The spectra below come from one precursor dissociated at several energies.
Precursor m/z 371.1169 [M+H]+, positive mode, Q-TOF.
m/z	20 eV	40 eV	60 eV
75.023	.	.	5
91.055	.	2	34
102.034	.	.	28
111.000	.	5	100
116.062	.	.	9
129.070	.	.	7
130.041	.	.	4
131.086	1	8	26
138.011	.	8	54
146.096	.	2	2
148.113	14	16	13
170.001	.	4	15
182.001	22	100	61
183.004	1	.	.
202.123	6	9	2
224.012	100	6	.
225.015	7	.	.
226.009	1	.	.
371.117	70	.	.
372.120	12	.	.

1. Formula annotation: C20H19ClN2O3
2. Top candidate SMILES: CC1Cc2ccccc2CN1C(=O)CCn1c(=O)oc2cc(Cl)ccc21
